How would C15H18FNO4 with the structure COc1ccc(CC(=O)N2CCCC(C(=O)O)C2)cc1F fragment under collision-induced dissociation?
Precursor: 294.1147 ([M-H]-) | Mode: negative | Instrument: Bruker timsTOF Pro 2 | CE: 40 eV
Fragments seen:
* 124.033=0.10 "C7H5FO-"
* 128.071=1.00 "C6H10NO2-"
CCS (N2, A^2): 190.0
